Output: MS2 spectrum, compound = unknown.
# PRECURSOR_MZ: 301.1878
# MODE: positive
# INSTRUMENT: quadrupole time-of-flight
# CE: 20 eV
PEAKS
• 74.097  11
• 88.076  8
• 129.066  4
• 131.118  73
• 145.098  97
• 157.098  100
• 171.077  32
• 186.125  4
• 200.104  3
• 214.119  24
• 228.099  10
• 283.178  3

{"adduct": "[M+H]+", "formula": "C13H24N4O4", "smiles": "C1CN(C(=O)CNC(=O)NCC(=O)N(CC)CC)CCO1"}
